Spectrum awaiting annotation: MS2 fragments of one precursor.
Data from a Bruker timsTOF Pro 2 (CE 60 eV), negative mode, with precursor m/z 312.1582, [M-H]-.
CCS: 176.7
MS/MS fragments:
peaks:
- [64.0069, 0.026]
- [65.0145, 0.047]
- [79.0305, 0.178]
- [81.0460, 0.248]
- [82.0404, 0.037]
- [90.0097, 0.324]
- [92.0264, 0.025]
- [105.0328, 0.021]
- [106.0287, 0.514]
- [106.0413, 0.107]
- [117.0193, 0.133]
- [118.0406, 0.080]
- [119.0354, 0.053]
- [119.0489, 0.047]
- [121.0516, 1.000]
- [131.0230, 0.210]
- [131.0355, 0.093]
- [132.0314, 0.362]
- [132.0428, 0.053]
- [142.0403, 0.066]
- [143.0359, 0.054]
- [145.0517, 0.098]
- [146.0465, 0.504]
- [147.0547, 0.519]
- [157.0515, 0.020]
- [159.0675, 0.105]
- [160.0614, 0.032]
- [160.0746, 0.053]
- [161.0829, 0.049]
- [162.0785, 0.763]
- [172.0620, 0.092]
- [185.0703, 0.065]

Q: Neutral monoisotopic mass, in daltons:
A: 313.1651
Q: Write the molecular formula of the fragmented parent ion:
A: C15H18N7O-
Q: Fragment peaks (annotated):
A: 162.0785 C7H8N5-, 147.0547 C8H7N2O-, 146.0465 C6H4N5-, 106.0287 C6H4NO-, 81.0460 C4H5N2-
Q: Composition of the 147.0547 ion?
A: C8H7N2O-
Q: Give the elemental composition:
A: C15H19N7O
Q: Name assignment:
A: 1,6-dimethyl-N-[(2S,3S)-2-(1-methyl-1H-pyrazol-5-yl)oxolan-3-yl]-1H-pyrazolo[3,4-d]pyrimidin-4-amine
Q: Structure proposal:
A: Cc1nc(NC2CCOC2c2ccnn2C)c2cnn(C)c2n1
